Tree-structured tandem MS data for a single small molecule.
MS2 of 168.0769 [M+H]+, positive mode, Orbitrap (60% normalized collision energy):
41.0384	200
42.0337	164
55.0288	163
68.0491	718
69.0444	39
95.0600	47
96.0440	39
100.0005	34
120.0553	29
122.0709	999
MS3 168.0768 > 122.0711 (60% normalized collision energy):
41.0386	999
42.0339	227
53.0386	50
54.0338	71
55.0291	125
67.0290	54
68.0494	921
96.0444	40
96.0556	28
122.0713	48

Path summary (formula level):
C7H10N3O2+ -(CH2O2)-> C6H8N3+
Formula: C7H9N3O2
Smiles: O=C(O)C1CCCn2ncnc21
